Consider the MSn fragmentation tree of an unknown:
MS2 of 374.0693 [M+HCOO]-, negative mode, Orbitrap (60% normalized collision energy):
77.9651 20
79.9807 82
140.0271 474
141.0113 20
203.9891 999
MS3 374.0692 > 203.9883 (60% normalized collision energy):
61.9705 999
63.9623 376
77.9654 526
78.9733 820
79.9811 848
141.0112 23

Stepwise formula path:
C13H17ClN5O4S- -(C6H10N4O2)-> C7H7ClNO2S-
Q: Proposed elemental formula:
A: C12H16ClN5O2S
Q: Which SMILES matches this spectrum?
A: Cc1cc(S(=O)(=O)NCc2nc(N(C)C)n[nH]2)ccc1Cl
